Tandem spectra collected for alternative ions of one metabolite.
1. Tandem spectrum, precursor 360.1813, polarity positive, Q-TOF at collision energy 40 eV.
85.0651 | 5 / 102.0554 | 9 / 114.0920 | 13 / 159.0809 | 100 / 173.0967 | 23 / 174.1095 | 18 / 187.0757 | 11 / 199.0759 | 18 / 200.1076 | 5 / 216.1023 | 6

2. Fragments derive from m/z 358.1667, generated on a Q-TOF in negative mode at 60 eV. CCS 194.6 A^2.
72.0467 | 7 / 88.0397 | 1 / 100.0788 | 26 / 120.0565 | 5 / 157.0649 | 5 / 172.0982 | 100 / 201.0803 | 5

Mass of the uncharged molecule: 359.1740 from 360.1813 as [M+H]+; 359.1740 from 358.1667 as [M-H]-.
- Top-ranked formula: C20H25NO5
- Fragment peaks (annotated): from the [M-H]- precursor, 201.0803 C12H11NO2-; 172.0982 C8H14NO3-; 157.0649 C11H9O-; 100.0788 C5H10NO-; 72.0467 C3H6NO-
- Structure, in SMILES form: c12cc(C)c(C)cc1occ2CC(=O)N(CCC(=O)O)C1CCOCC1
